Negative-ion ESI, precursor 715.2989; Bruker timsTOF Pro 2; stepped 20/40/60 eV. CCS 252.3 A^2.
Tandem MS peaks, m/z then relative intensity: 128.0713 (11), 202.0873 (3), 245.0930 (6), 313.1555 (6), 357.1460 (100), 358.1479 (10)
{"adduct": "[2M-H]-", "formula": "C19H22N2O5", "fragments": "357.1460 C19H21N2O5-, 245.0930 C13H13N2O3-, 128.0713 C6H10NO2-", "rdbe": "10", "smiles": "COc1ccc(-c2cnc(CCC(=O)N3CCC(C)(C(=O)O)C3)o2)cc1", "name": "1-{3-[5-(4-methoxyphenyl)-1,3-oxazol-2-yl]propanoyl}-3-methylpyrrolidine-3-carboxylic acid"}
